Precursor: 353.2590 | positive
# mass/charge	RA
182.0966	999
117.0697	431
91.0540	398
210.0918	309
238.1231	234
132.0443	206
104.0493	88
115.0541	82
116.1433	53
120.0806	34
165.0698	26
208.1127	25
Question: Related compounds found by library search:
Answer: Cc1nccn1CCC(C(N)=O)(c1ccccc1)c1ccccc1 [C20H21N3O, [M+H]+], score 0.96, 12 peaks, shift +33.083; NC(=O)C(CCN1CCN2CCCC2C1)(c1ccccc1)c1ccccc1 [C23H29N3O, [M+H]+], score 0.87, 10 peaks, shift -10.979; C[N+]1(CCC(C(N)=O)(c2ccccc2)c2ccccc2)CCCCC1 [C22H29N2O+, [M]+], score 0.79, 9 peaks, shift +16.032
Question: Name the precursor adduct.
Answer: [M]+
Question: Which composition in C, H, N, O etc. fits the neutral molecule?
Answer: C23H33N2O+
Question: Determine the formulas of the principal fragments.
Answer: 238.1231 C16H16NO+, 210.0918 C14H12NO+, 182.0966 C13H12N+, 132.0443 C8H6NO+, 104.0493 C7H6N+
Question: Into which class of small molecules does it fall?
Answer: Benzenoids > Benzene and substituted derivatives > Diphenylmethanes
Question: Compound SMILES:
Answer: C[N+](CCC(C(N)=O)(c1ccccc1)c1ccccc1)(C(C)C)C(C)C
Question: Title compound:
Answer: isopropamide
Question: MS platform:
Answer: Orbitrap ID-X
Question: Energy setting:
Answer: NCE 60
